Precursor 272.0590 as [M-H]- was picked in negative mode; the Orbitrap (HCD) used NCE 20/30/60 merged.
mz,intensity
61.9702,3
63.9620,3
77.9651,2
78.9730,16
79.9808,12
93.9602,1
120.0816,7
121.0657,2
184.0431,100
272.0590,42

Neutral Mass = 273.0671
Precursor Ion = C11H14NO5S-
Formula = C11H15NO5S
Rdbe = 5
Groups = carboxylic acid; alcohol; sulfonamide; benzene ring
Smiles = Cc1ccc(S(=O)(=O)NCC(O)C(=O)O)c(C)c1
